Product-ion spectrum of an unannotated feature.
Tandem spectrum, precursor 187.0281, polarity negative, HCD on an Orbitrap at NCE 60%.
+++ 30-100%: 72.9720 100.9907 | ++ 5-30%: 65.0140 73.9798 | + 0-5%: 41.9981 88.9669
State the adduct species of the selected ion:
[M-H]-
So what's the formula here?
C7H9ClN2O2
Candidate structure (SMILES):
CC(C)n1ncc(Cl)c1C(=O)O
